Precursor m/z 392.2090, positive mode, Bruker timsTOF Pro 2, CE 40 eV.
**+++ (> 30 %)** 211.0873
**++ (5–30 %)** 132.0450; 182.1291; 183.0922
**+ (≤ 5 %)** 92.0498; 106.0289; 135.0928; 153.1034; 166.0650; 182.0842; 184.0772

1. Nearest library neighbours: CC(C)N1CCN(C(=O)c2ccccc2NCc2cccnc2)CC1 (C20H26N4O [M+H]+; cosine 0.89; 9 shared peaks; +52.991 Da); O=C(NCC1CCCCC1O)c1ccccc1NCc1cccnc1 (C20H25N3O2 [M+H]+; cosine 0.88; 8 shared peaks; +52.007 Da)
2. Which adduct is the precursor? [M+H]+
3. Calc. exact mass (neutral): 391.2008
4. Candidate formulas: C22H25N5O2 (+2.3 ppm), C14H29N7O4S (+4.0 ppm), C19H35ClNO3P (-6.6 ppm), C15H30N5O5P (+8.4 ppm), C16H29F4NO5 (+9.0 ppm); 63 CHNOPSFCl formulas within 10 ppm
5. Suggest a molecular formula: C22H25N5O2
6. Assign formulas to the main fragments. 211.0873 C13H11N2O+, 183.0922 C12H11N2+, 182.1291 C9H16N3O+, 153.1034 C8H13N2O+, 132.0450 C8H6NO+, 92.0498 C6H6N+
7. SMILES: Cn1cc(C2CN(C(=O)c3ccccc3NCc3cccnc3)CC2CO)cn1
